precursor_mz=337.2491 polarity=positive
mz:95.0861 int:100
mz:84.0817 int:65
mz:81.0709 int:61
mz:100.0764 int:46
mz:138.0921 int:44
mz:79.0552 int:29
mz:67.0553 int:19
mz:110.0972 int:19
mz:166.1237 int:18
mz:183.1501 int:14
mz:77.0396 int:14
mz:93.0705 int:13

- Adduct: [M+H]+
- What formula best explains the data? C19H32N2O3
- Peak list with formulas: 95.0861 C7H11+; 84.0817 C5H10N+; 81.0709 C6H9+
- Molecular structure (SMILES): C1(=O)CCCCN1C1CCN(C(=O)CC2CCCC(OC)C2)CC1
- Instrument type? Bruker timsTOF Pro 2
- Energy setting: 60 eV
- CCS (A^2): 183.3
